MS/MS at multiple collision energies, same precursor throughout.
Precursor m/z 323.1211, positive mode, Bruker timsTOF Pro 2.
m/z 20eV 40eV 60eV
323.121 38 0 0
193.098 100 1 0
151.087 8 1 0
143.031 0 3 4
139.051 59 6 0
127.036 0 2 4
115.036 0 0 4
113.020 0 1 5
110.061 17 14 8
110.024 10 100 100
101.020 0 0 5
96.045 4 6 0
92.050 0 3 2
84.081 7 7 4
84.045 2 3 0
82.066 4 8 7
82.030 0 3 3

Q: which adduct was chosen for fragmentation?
[M+H]+
What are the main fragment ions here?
139.051 C6H7N2O2+
Deduce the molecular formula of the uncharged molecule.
C16H16F2N2O3
Canonical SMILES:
Cc1cc(C(=O)N2CCC(Oc3ccc(F)cc3F)CC2)no1
